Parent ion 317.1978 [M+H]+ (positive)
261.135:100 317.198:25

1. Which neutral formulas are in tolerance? C12H27F3N4S (-1.0 ppm), C14H25FN4O3 (-1.7 ppm), C17H24N4O2 (+1.9 ppm), C12H22F2N8 (-9.6 ppm), C15H23F3N4 (+9.6 ppm); 18 CHNOPSFCl formulas within 10 ppm
2. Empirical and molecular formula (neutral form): C17H24N4O2
3. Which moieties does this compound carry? ester, pyridine, piperidine, pyrazole
4. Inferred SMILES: Cn1ncc2c(N3CCC(C(=O)OC(C)(C)C)CC3)ccnc21
5. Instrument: Bruker timsTOF Pro 2
6. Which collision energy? 20 eV
7. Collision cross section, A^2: 180.5
